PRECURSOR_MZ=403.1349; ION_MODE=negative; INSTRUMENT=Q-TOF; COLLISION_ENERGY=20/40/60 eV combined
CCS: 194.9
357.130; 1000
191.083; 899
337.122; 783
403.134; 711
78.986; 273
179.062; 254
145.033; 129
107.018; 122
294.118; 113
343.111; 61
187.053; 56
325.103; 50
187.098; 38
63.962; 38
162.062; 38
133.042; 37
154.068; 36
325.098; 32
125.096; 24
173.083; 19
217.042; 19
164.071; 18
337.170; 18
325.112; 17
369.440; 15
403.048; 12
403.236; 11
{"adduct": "[M+HCOO]-", "formula": "C16H23FN2O4S", "precursor_ion": "C17H24FN2O6S-", "fragments": "357.130 C16H22FN2O4S-, 337.122 C16H21N2O4S-, 191.083 C10H11N2O2-, 179.062 C9H8FN2O-, 78.986 CH3O2S-", "smiles": "COc1cccc(F)c1C(C)NC(=O)NC1CCC(C)S(=O)(=O)C1", "name": "3-[1-(2-fluoro-6-methoxyphenyl)ethyl]-1-(6-methyl-1,1-dioxo-1lambda6-thian-3-yl)urea"}
